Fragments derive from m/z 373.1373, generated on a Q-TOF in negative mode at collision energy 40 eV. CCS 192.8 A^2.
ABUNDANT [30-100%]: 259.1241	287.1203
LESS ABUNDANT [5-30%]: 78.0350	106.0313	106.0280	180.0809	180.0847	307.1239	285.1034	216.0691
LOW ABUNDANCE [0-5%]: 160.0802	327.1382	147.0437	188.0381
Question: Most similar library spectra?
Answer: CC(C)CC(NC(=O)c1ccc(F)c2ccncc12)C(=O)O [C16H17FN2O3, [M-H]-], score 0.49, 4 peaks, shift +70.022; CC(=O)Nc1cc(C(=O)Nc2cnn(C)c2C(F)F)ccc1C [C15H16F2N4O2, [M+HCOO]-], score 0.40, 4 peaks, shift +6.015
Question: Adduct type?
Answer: [M+HCOO]-
Question: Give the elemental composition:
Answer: C16H19F3N2O2
Question: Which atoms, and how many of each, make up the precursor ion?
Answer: C17H20F3N2O4-
Question: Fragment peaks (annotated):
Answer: 307.1239 C16H17F2N2O2-; 287.1203 C16H16FN2O2-; 259.1241 C15H16FN2O-; 106.0280 C6H4NO-; 78.0350 C5H4N-
Question: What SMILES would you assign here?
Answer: O=C(NCC1CC(F)(F)C1)c1ccc(N2CCOCC2)c(F)c1
